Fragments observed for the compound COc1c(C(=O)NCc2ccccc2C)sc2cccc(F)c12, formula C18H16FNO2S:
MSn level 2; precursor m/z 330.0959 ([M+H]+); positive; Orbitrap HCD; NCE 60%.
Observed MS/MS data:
79.0540 (7, C6H7+), 95.0489 (2), 103.0540 (4, C8H7+), 105.0696 (100, C8H9+), 209.0067 (11, C10H6FO2S+), 211.9938 (5)
